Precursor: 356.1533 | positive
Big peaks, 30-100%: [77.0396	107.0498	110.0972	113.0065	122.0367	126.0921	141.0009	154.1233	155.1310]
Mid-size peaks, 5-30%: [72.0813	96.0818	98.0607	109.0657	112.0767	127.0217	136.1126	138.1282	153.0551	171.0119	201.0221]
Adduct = [M+H]+
Neutral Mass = 355.1453
Formula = C17H25NO5S
Diagnostic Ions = 77.0396 = phenyl
Groups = methoxy; sulfonamide; benzene ring; morpholine
Smiles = COc1cccc(OC)c1S(=O)(=O)N1CC(C)(C)OC2CCCC21
Name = (4aR,7aR)-4-(2,6-dimethoxybenzenesulfonyl)-2,2-dimethyl-octahydrocyclopenta[b][1,4]oxazine
Instrument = Bruker timsTOF Pro 2
Collision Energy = 40 eV
Ccs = 176.3
